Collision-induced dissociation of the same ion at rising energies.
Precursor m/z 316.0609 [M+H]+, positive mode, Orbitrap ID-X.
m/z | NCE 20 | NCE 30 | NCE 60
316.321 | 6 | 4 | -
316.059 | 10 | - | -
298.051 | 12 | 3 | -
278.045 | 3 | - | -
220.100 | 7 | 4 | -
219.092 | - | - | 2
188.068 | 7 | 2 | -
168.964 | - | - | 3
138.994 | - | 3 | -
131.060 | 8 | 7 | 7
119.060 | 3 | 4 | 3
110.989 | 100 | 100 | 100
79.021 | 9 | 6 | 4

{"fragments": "298.051 C14H11F3NOS+, 110.989 C5H3OS+", "formula": "C14H12F3NO2S", "smiles": "O=C(NCC(O)(c1ccccc1)C(F)(F)F)c1ccsc1"}
